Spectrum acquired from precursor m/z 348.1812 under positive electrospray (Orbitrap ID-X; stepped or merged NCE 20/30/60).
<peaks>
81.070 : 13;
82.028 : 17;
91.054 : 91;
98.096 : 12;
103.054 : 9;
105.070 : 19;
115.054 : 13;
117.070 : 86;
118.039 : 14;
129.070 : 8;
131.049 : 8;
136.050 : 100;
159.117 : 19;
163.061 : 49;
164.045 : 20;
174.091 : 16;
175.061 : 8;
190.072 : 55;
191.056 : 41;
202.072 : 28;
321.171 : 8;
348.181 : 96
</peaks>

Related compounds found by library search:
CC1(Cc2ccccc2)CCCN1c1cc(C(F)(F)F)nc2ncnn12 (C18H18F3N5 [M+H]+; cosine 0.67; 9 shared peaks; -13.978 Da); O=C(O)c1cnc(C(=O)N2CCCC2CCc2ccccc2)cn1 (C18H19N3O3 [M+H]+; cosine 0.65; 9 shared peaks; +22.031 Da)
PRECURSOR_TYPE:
[M+H]+
Neutral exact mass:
347.1746
Identify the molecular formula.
C20H21N5O
What's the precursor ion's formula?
C20H22N5O+
Canonical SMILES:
CC1CCC(c2ccccc2)N(C(=O)c2cccc(-n3cncn3)n2)C1
